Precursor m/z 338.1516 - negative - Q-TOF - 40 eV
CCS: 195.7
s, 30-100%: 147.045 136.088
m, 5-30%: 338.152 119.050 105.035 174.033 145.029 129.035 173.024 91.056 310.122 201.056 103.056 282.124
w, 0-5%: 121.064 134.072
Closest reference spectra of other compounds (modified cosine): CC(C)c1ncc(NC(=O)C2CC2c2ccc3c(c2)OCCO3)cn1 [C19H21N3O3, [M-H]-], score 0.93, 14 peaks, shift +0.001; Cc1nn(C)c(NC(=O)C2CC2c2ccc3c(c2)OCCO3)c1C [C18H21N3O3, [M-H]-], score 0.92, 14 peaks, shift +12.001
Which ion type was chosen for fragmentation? [M-H]-
Chemical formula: C19H21N3O3
Write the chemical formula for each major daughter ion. 173.024 C10H5O3-, 147.045 C9H7O2-, 145.029 C9H5O2-, 136.088 C7H10N3-, 129.035 C9H5O-, 119.050 C8H7O-, 105.035 C7H5O-, 91.056 C7H7-
Unsaturation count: 11
Deduced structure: Cn1nc2c(c1NC(=O)C1CC1c1ccc3c(c1)OCCO3)CCC2
